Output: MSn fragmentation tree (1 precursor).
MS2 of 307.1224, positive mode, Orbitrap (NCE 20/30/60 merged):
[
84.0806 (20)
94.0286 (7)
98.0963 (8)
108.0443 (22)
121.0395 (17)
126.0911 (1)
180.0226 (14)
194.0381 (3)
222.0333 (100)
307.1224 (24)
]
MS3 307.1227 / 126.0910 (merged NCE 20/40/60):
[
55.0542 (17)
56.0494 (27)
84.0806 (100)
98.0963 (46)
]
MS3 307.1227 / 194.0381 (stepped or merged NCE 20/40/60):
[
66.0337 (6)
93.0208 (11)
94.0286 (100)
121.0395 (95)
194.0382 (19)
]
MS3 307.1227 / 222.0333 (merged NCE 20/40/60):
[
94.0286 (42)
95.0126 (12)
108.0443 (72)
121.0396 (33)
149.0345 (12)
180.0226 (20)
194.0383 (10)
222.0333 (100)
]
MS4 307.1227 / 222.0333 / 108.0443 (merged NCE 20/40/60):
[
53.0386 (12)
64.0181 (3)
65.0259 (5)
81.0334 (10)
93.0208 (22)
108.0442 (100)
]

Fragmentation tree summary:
C14H19N4O2S+, minus C7H7N3OS gives C7H12NO+
C14H19N4O2S+, minus C6H11NO gives C8H8N3OS+
C14H19N4O2S+, minus C5H11N gives C9H8N3O2S+
What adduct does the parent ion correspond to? [M+H]+. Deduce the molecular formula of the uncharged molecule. C14H18N4O2S. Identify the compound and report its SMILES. Cn1c(SCC(=O)N2CCCCC2)nnc1-c1ccco1.
